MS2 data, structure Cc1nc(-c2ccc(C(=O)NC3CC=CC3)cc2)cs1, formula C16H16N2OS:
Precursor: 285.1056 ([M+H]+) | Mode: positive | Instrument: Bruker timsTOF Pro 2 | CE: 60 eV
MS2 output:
peak_mz,RelativeIntensity,ion
65.0387,0.056,C5H5+
67.0545,0.068,C5H7+
89.0388,0.508,C7H5+
91.0545,1.000,
128.0503,0.021,C9H6N+
130.0654,0.065,C9H8N+
133.0114,0.256,
134.0186,0.182,
135.0264,0.243,
147.0262,0.030,
159.0142,0.080,C9H5NS+
173.0303,0.084,C10H7NS+
174.0376,0.476,C10H8NS+
176.0341,0.035,
176.0535,0.116,C10H10NS+
202.0323,0.034,C11H8NOS+
